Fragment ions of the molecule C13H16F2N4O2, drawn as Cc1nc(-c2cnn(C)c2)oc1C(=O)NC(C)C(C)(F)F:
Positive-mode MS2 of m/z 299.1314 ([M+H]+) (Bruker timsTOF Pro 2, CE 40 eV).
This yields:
93.0451 42
95.0608 154
107.0604 85
108.0565 999
109.0400 949
119.0614 42
120.0569 40
121.0400 182
123.0560 252
134.0720 246
136.0878 65
137.0713 56
149.0589 69
162.0670 518
164.0826 928
190.0616 255
207.0879 74
259.1198 259
279.1260 249
299.1323 219
Collision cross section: 171.5
